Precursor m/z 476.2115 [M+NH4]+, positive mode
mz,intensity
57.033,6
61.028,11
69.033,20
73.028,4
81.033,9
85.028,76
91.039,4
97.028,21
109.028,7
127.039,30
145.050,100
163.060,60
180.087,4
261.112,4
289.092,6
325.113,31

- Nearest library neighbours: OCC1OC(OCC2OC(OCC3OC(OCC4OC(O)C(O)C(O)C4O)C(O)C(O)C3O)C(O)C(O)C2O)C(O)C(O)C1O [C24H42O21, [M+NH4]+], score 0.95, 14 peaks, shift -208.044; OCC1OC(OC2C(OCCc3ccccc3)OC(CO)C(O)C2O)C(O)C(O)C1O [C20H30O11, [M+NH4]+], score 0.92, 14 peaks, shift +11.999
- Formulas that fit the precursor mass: C20H32Cl2N6S (-2.1 ppm), C21H30O11 (-2.5 ppm), C21H26F4N4OS (+2.9 ppm), C13H22F4N10O4 (+3.3 ppm), C23H32F2O3S2 (+3.5 ppm); 116 CHNOPSFCl formulas within 5 ppm
- Empirical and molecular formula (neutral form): C21H30O11
- What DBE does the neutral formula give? 7
- Compound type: Organic oxygen compounds > Organooxygen compounds > Carbohydrates and carbohydrate conjugates
- Structure, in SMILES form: C=CCc1ccc(OC2OC(COC3OC(CO)C(O)C(O)C3O)C(O)C(O)C2O)cc1
- Instrument: Orbitrap ID-X
- Energy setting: stepped or merged NCE 15/20/60
